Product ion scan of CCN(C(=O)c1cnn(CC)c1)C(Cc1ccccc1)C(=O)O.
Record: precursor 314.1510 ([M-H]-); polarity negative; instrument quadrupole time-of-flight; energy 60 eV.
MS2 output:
ABUNDANT, >30%: [95.0612 [C5H7N2-]]
LESS ABUNDANT, 5-30%: [67.0302 [C3H3N2-] 91.0551 [C7H7-] 103.0540 [C8H7-]]
LOW ABUNDANCE, <5%: [65.0149 [C3HN2-] 80.0385 [C4H4N2-] 108.0441 [C6H6NO-] 135.0561 [C7H7N2O-] 140.0505 [C10H6N-] 170.0608 [C11H8NO-] 211.0488]
